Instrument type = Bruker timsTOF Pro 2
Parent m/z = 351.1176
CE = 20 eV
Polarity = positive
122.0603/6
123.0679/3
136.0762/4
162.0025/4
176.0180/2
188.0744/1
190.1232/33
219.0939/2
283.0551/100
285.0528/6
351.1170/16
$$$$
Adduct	[M+H]+
Candidate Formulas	C17H19FN2O3S (+0.8 ppm), C12H23ClN6S2 (-3.1 ppm), C18H12F2N6 (+3.3 ppm), C14H26ClF3S2 (-3.8 ppm), C12H19F5N2O2S (+4.5 ppm); 101 CHNOPSFCl formulas within 10 ppm
Formula	C17H19FN2O3S
Precursor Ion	C17H20FN2O3S+
Fragments	283.0551 C12H12FN2O3S+; 190.1232 C12H16NO+; 162.0025 C5H5FNO2S+; 122.0603 C7H8NO+
Rdbe	9
Smiles	COc1ccc(N(C(C)C2CC2)S(=O)(=O)c2cncc(F)c2)cc1
